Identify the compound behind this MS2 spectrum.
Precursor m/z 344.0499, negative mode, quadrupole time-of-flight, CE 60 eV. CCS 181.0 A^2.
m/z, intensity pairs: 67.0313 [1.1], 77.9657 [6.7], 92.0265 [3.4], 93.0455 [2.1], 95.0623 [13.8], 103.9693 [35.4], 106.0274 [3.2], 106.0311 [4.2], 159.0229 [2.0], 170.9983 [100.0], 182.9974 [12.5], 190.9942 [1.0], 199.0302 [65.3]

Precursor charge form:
[M-H]-
Mass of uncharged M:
345.0565
Precursor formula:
C11H14N5O4S2-
What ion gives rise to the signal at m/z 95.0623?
C5H7N2-
From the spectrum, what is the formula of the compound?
C11H15N5O4S2
Moieties:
ester; methoxy; sulfonamide; pyrazole
Propose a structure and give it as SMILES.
c1c(S(=O)(=O)Nc2nnc(CCC(=O)OC)s2)cnn1CC
